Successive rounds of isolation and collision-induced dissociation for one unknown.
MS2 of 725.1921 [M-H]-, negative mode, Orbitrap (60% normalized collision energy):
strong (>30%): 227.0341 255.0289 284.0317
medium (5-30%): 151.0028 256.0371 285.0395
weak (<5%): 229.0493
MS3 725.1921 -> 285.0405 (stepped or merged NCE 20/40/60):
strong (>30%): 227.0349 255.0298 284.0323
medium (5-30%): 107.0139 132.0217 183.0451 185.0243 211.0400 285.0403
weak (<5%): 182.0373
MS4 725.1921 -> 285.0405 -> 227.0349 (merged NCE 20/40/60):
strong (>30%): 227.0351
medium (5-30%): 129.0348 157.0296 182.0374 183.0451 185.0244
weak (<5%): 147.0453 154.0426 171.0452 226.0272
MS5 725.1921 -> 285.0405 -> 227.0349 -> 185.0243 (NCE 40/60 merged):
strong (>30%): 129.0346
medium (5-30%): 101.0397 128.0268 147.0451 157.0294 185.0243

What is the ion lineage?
C32H37O19- -(C17H28O13)-> C15H9O6- -(C2H2O2)-> C13H7O4- -(C2H2O)-> C11H5O3-
Which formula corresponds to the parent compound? C32H38O19. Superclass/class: Phenylpropanoids and polyketides / Flavonoids. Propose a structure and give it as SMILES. CC1OC(OCC2OC(Oc3c(-c4ccc(O)cc4)oc4cc(O)cc(O)c4c3=O)C(OC3OCC(O)C(O)C3O)C(O)C2O)C(O)C(O)C1O. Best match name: Camelliaside B. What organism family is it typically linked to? Fabaceae.
